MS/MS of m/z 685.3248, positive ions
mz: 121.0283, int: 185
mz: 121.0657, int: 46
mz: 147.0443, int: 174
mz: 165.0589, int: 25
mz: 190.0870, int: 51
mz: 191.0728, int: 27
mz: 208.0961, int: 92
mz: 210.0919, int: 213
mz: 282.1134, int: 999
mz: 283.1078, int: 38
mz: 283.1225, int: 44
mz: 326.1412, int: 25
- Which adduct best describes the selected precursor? [2M+H]+
- Exact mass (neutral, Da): 342.1580
- Assigned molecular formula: C19H22N2O4
- Molecular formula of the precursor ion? C38H45N4O8+
- Detected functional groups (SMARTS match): amide; alcohol; benzene ring
- Canonical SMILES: Cc1cccc(NC(=O)C(C)Oc2cccc(C(=O)NCCO)c2)c1
- Instrument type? Bruker timsTOF Pro 2
- CE: 60 eV
- CCS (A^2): 250.5
